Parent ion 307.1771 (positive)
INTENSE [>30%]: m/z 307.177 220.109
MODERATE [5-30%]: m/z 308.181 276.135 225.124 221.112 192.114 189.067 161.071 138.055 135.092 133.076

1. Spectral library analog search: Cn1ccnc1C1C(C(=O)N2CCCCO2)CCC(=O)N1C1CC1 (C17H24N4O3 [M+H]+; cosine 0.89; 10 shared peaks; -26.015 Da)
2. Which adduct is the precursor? [M+H]+
3. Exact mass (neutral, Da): 306.1692
4. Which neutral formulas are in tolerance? C12H23FN4O4 (-1.7 ppm), C15H22N4O3 (+2.1 ppm), C14H27ClN2O3 (-3.9 ppm), C10H22F4N4O2 (+6.3 ppm), C10H20F2N8O (-9.8 ppm); 15 CHNOPSFCl formulas within 10 ppm
5. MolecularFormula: C15H22N4O3
6. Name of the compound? (5S,6S)-1-methyl-6-(1-methyl-1H-imidazol-2-yl)-5-(1,2-oxazinane-2-carbonyl)piperidin-2-one
7. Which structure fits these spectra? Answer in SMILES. CN1C(=O)CCC(C(=O)N2CCCCO2)C1c1nccn1C
8. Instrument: Bruker timsTOF Pro 2
9. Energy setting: 20/40/60 eV combined
10. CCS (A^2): 169.1
